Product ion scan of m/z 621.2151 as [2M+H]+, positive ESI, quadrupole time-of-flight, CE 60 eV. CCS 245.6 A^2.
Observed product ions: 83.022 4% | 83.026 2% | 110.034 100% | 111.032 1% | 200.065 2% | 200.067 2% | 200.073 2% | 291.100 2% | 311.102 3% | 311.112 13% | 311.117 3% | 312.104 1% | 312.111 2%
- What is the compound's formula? C14H13F3N4O
- Translate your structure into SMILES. c1ccc2c(c1C(F)(F)F)CCCN2C(=O)c1ncn(C)n1
